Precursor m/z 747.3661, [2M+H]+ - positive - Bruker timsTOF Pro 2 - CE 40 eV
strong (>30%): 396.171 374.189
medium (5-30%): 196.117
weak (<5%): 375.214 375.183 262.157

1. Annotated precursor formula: C40H49F2N6O6+
2. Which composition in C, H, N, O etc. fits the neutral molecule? C20H24FN3O3
3. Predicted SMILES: O1C(C)Cc2c(C(=O)N3CCC(Oc4ccccc4F)CC3)n[nH]c2C1C
